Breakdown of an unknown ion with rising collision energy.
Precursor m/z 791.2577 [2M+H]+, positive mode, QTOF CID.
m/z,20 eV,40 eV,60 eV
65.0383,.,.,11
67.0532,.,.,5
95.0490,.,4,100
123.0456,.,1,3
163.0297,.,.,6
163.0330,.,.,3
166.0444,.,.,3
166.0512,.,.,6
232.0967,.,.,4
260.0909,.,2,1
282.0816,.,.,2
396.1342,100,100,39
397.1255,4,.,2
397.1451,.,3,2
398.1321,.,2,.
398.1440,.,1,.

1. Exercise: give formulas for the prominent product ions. 95.0490 C6H7O+; 65.0383 C5H5+
2. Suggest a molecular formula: C19H17F4N3O2
3. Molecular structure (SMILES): CC(C)C#CC(=O)N1CCC(c2nc(-c3ccc(F)cc3)no2)(C(F)(F)F)C1
4. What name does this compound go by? 1-{3-[3-(4-fluorophenyl)-1,2,4-oxadiazol-5-yl]-3-(trifluoromethyl)pyrrolidin-1-yl}-4-methylpent-2-yn-1-one
